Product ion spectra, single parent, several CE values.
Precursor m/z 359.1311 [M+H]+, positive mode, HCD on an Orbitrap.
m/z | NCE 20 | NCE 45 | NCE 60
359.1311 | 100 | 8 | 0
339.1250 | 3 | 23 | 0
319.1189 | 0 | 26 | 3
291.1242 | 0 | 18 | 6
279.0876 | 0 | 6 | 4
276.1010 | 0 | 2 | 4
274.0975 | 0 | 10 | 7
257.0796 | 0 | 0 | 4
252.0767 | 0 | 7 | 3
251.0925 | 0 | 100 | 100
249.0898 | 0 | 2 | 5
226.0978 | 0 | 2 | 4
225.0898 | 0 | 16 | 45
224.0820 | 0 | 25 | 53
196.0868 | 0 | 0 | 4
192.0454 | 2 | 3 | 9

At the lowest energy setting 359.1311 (C18H17F2N4O2+) is the base peak; at the highest, 251.0925 (C14H11N4O+) is.
{"fragments": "339.1250 C18H16FN4O2+; 319.1189 C18H15N4O2+; 291.1242 C17H15N4O+; 251.0925 C14H11N4O+; 224.0820 C13H10N3O+", "formula": "C18H16F2N4O2", "smiles": "Cn1c(=O)[nH]c2ncc(-c3cccc(C(=O)NC4(C(F)F)CC4)c3)cc21"}
